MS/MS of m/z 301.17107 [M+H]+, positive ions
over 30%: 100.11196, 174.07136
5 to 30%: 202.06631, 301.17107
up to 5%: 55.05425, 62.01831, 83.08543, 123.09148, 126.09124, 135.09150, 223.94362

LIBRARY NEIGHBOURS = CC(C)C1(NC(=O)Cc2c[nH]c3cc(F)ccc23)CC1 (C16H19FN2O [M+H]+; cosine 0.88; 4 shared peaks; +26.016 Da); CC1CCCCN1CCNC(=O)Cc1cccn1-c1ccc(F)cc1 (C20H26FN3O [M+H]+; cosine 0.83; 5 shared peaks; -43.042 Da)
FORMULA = C18H21FN2O
FRAGMENTS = 202.06631 C12H9FNO+, 174.07136 C11H9FN+, 100.11196 C6H14N+
SMILES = CC1CCCN(C(=O)Cc2cccn2-c2ccc(F)cc2)C1
NAME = 2-[1-(4-FLUOROPHENYL)-1H-PYRROL-2-YL]-1-(3-METHYLPIPERIDIN-1-YL)ETHAN-1-ONE
INSTRUMENT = Orbitrap ID-X
COLLISION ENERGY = NCE 30
